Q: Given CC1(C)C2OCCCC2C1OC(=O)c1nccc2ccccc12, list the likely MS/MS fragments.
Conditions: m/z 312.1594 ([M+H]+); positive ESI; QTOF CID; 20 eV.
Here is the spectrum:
79.0547	0.04 <C6H7+>
93.0702	0.15 <C7H9+>
95.0860	0.06 <C7H11+>
97.0651	0.07 <C6H9O+>
121.1016	0.10 <C9H13+>
128.0497	0.03 <C9H6N+>
139.1123	1.00 <C9H15O+>
156.0447	0.07 <C10H6NO+>
174.0556	0.36 <C10H8NO2+>
312.1604	0.14 <C19H22NO3+>
Collision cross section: 170.6
